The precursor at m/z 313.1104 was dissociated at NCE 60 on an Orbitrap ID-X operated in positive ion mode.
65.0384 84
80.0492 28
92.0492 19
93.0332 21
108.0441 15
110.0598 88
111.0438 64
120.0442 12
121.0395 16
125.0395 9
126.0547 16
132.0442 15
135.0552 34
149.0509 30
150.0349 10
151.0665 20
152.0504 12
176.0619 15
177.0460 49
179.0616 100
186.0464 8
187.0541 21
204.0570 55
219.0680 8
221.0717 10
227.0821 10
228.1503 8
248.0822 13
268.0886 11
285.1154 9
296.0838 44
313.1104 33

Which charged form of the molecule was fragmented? [M+H]+
Formula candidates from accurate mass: C8H20N6O3S2 (-2.3 ppm), C14H18FN2O3P (-2.5 ppm), C16H13FN4O2 (+2.8 ppm), C9H21N4O4PS (+3.2 ppm), C13H17ClF4N2 (+4.8 ppm); 26 CHNOPSFCl formulas within 5 ppm
Best-fit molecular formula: C16H13FN4O2
Proposed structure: Oc1cccc(Nc2ncc(F)c(Nc3cccc(O)c3)n2)c1
